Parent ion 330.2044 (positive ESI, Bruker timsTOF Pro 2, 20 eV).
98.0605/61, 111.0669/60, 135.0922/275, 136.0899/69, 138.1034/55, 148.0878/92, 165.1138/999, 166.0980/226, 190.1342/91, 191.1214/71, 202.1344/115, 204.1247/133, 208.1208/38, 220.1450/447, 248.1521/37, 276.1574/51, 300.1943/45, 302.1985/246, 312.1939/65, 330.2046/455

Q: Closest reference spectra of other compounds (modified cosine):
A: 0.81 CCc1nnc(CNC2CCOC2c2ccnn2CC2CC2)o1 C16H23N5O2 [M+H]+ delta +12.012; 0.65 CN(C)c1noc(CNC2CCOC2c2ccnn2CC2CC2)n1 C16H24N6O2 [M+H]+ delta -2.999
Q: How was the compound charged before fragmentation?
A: [M+H]+
Q: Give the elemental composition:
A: C16H23N7O
Q: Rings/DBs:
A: 9
Q: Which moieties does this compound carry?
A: secondary amine, pyrazole
Q: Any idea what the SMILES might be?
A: c1cc(C2OCCC2NCc2nnnn2C2CC2)n(CC2CC2)n1
